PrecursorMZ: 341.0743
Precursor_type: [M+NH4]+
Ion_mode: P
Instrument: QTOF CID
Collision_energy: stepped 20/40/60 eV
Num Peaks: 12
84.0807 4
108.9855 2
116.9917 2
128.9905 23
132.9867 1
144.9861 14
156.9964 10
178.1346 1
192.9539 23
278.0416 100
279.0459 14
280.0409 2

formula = C12H15ClFNO4S
smiles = CC(C)(C)C(NS(=O)(=O)c1ccc(F)cc1Cl)C(=O)O
